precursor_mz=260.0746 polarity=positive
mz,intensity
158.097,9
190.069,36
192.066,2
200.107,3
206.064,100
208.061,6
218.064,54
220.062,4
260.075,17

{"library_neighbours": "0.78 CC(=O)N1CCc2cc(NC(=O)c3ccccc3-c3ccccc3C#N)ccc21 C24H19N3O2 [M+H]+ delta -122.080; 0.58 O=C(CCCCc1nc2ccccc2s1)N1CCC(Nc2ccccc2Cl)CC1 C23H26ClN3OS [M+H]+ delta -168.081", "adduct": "[M+H-NH3]+", "candidate_formulas": "C12H10F2N6 (+1.3 ppm), C14H16N2O2S (+2.3 ppm), C6H12F4N6O2 (-6.9 ppm), C9H16F4N2OS (+7.0 ppm); 36 CHNOPSFCl formulas within 10 ppm", "formula": "C14H16N2O2S", "smiles": "CCc1sc(=O)n(CCC(N)=O)c1-c1ccccc1", "instrument": "Bruker timsTOF Pro 2", "collision_energy": "20 eV", "ccs": "153.6"}
